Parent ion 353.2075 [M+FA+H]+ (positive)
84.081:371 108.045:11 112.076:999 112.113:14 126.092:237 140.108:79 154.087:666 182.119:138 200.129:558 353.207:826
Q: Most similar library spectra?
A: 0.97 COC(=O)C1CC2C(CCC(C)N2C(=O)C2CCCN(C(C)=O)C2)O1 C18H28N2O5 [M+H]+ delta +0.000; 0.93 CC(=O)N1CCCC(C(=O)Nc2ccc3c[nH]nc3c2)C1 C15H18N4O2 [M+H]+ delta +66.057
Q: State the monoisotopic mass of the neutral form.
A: 306.1943
Q: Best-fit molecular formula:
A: C17H26N2O3
Q: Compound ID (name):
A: 10-[(3,4-dimethoxypyridin-2-yl)methyl]-7-oxa-10-azaspiro[4.6]undecane
Q: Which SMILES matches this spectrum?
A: COc1ccnc(CN2CCOCC3(CCCC3)C2)c1OC
Q: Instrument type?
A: Bruker timsTOF Pro 2
Q: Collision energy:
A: 20/40/60 eV combined
Q: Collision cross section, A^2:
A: 183.8
